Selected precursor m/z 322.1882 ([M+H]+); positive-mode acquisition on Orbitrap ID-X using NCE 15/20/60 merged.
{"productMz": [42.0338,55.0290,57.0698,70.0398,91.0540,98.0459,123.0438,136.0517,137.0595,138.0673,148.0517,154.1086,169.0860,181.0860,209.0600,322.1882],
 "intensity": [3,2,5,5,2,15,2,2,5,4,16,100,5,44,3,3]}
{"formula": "C15H23N5O3", "smiles": "CCCCn1nnc(NCc2cc(OC)c(OC)c(OC)c2)n1"}
